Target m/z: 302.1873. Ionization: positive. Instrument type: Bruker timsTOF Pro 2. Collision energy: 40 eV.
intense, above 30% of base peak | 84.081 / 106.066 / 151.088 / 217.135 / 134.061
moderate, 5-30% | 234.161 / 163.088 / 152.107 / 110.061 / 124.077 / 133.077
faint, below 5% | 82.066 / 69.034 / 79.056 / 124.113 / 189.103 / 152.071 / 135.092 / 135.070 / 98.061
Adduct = [M+H]+
Neutral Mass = 301.1790
Formula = C17H23N3O2
Smiles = CCc1ccnc(C(=O)NC2CCN(C(=O)C3CC3)CC2)c1
